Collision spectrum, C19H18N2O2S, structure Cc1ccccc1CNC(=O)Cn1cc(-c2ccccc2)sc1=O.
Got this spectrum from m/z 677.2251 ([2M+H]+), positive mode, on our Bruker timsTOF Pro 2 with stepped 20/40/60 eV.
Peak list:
> 30 %: 105.070 [C8H9+]
5–30 %: 322.090 [C19H16NO2S+] / 190.033 [C10H8NOS+]
≤ 5 %: 130.065 [C9H8N+] / 77.038 [C6H5+]
